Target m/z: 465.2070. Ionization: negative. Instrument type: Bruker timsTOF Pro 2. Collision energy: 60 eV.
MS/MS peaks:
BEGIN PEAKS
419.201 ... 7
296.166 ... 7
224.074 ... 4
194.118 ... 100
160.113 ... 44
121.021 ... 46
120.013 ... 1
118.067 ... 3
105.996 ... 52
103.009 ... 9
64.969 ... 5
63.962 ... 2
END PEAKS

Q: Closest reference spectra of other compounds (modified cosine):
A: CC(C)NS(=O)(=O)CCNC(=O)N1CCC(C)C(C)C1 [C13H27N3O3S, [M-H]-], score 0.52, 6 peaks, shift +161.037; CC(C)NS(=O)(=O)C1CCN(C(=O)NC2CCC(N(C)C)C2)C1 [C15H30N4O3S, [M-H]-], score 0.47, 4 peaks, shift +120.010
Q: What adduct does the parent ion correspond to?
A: [M+HCOO]-
Q: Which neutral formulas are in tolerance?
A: C22H32N2O4S (+1.2 ppm), C15H27ClF2N10 (+2.7 ppm), C18H36F3O3PS (+3.1 ppm), C13H29N10O4P (-5.4 ppm), C12H34ClN8O4P (-9.8 ppm); 111 CHNOPSFCl formulas within 10 ppm
Q: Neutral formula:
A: C22H32N2O4S
Q: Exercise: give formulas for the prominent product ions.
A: 419.201 C22H31N2O4S-, 296.166 C19H22NO2-, 194.118 C11H16NO2-, 160.113 C11H14N-, 121.021 C3H7NO2S-, 105.996 C2H4NO2S-, 103.009 C3H5NOS-, 64.969 HO2S-
Q: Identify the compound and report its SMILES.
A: CC(C)NS(=O)(=O)Cc1ccc(CNC(=O)C23CC4CC(CC(O)(C4)C2)C3)cc1
Q: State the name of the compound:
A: 3-hydroxy-N-[(4-{[(propan-2-yl)sulfamoyl]methyl}phenyl)methyl]adamantane-1-carboxamide
